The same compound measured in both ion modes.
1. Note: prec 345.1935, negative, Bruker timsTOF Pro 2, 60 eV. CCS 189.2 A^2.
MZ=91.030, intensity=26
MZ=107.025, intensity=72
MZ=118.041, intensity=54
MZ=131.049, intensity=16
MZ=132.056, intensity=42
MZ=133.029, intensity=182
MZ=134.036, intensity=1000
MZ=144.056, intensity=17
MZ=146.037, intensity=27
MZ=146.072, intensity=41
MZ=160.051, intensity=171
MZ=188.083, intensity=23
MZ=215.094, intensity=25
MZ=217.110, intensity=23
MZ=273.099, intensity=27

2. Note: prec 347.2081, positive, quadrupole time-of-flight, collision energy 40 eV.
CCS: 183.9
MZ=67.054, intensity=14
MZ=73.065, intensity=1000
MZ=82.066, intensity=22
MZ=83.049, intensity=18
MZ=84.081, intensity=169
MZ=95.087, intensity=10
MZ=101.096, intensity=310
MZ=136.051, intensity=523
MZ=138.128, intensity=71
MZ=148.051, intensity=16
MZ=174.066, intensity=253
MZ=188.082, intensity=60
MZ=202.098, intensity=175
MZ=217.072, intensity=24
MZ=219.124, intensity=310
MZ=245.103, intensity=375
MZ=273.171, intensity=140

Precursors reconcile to 346.2008 from 345.1935 as [M-H]-; 346.2008 from 347.2081 as [M+H]+.
What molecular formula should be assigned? C18H26N4O3
Major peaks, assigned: from the [M+H]+ precursor, 245.103 C12H13N4O2+; 219.124 C11H15N4O+; 136.051 C6H6N3O+; 101.096 C6H13O+; 73.065 C4H9O+
SMILES: c1cnc2c(c1)[nH]c(=O)n2C1CCN(C(=O)C(OCC)C(C)C)CC1
